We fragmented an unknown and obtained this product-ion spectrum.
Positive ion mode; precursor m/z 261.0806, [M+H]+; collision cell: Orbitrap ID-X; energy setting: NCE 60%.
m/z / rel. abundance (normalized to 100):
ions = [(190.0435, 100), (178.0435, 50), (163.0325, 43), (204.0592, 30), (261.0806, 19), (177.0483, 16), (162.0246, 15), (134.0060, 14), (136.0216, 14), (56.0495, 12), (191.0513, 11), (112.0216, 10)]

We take [M+H]+, so the intact neutral weighs 261.0806 - 1.0073 = 260.0733 Da.
Within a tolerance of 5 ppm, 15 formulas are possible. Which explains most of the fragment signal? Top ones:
C6H11F3N4O4 +0.3 ppm, 92%
C12H12N4OS +0.5 ppm, 100%
C11H14ClFN2O2 +2.1 ppm, 83%
Highest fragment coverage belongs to C12H12N4OS, which deviates by +0.5 ppm and has RDBE 9.
Assigned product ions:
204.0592 C10H10N3S+, loss of C2H3NO
190.0435 C9H8N3S+, loss of C3H5NO
178.0435 C8H8N3S+, loss of C4H5NO
163.0325 C8H7N2S+, loss of C4H6N2O
162.0246 C8H6N2S+, loss of C4H7N2O
56.0495 C3H6N+, loss of C9H7N3OS
Substructure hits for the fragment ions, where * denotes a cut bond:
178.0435 *N(*)c1cc(-c2cccs2)ncn1
163.0325 *c1cc(-c2cccs2)ncn1
162.0246 *c1cc(-c2cccs2)ncn1
We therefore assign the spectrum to O=C1CN(c2cc(-c3cccs3)ncn2)CCN1, a compound of formula C12H12N4OS.
